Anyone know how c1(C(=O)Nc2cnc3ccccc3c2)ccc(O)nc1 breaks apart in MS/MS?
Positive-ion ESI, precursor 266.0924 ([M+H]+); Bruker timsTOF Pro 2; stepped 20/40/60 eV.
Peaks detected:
large [30-100%]: 266.093,145.077
medium [5-30%]: 122.024,171.056,146.069,118.065,94.029,117.058
Ion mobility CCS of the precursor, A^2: 162.7
